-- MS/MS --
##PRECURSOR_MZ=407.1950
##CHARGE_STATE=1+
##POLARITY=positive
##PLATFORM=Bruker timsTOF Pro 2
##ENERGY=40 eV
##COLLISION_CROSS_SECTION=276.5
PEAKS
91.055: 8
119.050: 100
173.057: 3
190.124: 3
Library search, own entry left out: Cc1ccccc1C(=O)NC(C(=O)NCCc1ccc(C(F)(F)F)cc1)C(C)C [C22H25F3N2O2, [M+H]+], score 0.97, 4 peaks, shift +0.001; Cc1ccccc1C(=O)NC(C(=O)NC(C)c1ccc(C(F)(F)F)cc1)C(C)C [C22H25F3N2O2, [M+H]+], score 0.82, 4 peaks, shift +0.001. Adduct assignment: [M+H]+. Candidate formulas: C14H32FN2O8P (-0.8 ppm), C16H33ClF2N2O3S (+2.2 ppm), C22H25F3N2O2 (+2.2 ppm); 119 CHNOPSFCl formulas within 10 ppm. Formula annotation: C22H25F3N2O2. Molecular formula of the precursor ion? C22H26F3N2O2+. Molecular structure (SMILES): Cc1ccccc1C(=O)NC(C(=O)NC(C)c1cccc(C(F)(F)F)c1)C(C)C.
